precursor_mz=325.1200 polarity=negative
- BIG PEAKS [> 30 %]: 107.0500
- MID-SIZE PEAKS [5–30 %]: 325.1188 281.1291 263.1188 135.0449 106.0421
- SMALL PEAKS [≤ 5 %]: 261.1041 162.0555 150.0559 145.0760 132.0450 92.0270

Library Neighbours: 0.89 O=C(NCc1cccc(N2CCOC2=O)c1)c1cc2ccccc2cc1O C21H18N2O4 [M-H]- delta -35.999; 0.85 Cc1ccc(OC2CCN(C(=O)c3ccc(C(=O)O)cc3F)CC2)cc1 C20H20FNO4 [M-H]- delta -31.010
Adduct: [M-H]-
Neutral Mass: 326.1267
Candidate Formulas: C11H15F5N6 (-1.7 ppm), C18H18N2O4 (+1.9 ppm), C13H19ClN6O2 (+4.5 ppm), C11H15FN8O3 (+6.6 ppm); 55 CHNOPSFCl formulas within 10 ppm
Formula: C18H18N2O4
Fragments: 281.1291 C17H17N2O2-; 263.1188 C17H15N2O-; 135.0449 C8H7O2-; 107.0500 C7H7O-; 106.0421 C7H6O-
Neutral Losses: CO2 (carbon dioxide) to 281.1291
Smiles: Cc1ccc(C(=O)NCc2cccc(N3CCOC3=O)c2)c(O)c1
Instrument: Bruker timsTOF Pro 2
Collision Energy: 40 eV
Ccs: 240.1
